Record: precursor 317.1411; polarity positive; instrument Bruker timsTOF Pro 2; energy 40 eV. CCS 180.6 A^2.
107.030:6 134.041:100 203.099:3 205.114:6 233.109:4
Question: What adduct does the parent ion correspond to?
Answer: [M+H]+
Question: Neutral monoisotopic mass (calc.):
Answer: 316.1336
Question: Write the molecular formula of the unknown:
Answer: C16H17FN4O2
Question: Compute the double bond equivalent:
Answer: 10
Question: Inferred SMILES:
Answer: Cc1noc(C2CN(Cc3cccc(C#N)c3F)CC(C)O2)n1
